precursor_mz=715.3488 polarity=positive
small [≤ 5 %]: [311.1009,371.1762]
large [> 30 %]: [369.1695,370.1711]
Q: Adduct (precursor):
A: [2M+Na]+
Q: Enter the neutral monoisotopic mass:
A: 346.1794
Q: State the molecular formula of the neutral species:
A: C21H22N4O
Q: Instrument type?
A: Bruker timsTOF Pro 2
Q: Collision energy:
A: stepped 20/40/60 eV
Q: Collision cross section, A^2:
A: 272.4
